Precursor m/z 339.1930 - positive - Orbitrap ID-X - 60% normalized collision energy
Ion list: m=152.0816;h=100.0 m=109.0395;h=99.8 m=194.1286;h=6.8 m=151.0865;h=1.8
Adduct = [M+H]+
Formula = C18H22N6O
Fragments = 194.1286 C10H16N3O+; 152.0816 C7H10N3O+; 109.0395 C5H5N2O+
Rdbe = 11
Smiles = Cc1c(C(=O)NCCn2cc(-c3ccccc3)nn2)cnn1C(C)C
